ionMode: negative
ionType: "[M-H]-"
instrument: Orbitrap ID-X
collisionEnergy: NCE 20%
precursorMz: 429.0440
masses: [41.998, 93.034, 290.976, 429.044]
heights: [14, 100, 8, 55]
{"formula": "C20H19BrN2O4", "precursor_ion": "C20H18BrN2O4-", "fragments": "290.976 C12H8BrN2O2-; 93.034 C6H5O-; 41.998 CNO-", "groups": "ester; urea; benzene ring; aryl bromide", "smiles": "CC1=C(C(=O)OCCOc2ccccc2)C(c2ccc(Br)cc2)NC(=O)N1"}
